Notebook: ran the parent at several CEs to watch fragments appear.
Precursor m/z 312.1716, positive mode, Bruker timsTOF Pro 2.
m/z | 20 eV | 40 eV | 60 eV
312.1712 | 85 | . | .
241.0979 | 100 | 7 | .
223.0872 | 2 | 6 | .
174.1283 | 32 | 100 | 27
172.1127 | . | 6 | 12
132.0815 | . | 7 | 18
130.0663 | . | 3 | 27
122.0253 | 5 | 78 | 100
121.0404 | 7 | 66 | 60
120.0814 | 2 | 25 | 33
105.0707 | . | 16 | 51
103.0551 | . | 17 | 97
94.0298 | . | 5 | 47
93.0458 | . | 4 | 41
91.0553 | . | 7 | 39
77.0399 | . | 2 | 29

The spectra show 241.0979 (C14H13N2O2+) as the strongest signal at low energy, with 122.0253 (C6H4NO2+) taking its place at high energy.
- Adduct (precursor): [M+H]+
- Annotated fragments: 241.0979 C14H13N2O2+; 174.1283 C12H16N+; 172.1127 C12H14N+; 132.0815 C9H10N+; 130.0663 C9H8N+; 122.0253 C6H4NO2+; 121.0404 C6H5N2O+; 120.0814 C8H10N+
- Give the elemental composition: C18H21N3O2
- Tentative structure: c1cccc(C(CN2CCCC2)NC(=O)c2cccnc2O)c1
